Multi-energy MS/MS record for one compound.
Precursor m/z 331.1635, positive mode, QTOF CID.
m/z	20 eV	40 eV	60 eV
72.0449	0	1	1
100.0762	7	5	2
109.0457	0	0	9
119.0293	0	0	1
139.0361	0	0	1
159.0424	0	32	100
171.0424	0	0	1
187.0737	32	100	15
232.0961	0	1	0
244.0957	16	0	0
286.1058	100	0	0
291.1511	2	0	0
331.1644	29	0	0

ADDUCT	[M+H]+
FRAGMENTS	286.1058 C14H15F3NO2+, 244.0957 C12H13F3NO+, 187.0737 C10H10F3+
FORMULA	C16H21F3N2O2
SMILES	CN(C)C(=O)CCNC(=O)C(C)(C)c1cccc(C(F)(F)F)c1
